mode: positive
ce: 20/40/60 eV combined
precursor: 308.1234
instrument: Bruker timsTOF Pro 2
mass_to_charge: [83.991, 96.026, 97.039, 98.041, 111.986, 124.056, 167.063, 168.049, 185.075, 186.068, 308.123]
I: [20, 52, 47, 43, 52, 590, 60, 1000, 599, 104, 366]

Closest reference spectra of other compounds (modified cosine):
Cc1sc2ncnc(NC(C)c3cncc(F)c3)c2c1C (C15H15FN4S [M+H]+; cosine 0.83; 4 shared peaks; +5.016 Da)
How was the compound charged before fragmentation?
[M+H]+
Which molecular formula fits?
C15H18FN3OS
Resolved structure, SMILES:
c1c(F)cncc1C(C)NC(=O)c1csc(C(C)(C)C)n1
Which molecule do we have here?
2-tert-butyl-N-[1-(5-fluoropyridin-3-yl)ethyl]-1,3-thiazole-4-carboxamide
